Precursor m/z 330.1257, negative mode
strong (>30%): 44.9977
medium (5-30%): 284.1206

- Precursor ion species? [M+HCOO]-
- Which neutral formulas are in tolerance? C16H16FN3O (-0.9 ppm), C8H18ClF2N7 (-1.9 ppm), C19H15N3 (+3.2 ppm), C18H20ClN (-3.3 ppm), C13H17F2N3O2 (-4.9 ppm); 11 CHNOPSFCl formulas within 5 ppm
- So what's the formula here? C16H16FN3O
- Functional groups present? amide, benzene ring, pyrimidine, aryl fluoride
- Structure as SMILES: Cc1cc(CNC(=O)C2CC2c2ccc(F)cc2)ncn1
- Instrument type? Orbitrap ID-X
- CE: stepped or merged NCE 15/20/60
